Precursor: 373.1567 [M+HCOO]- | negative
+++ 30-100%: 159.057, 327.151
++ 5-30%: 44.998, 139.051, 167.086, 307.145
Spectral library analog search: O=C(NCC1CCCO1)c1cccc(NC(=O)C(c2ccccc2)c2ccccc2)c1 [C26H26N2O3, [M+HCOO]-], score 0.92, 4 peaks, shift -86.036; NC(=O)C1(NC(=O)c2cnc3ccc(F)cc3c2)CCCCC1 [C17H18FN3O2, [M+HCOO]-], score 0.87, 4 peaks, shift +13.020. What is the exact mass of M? 328.1587. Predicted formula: C19H21FN2O2. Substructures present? amide, benzene ring. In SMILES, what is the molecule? CC(NC(=O)C(c1ccccc1)c1ccccc1)C(=O)NCCF. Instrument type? Orbitrap ID-X. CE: NCE 15.
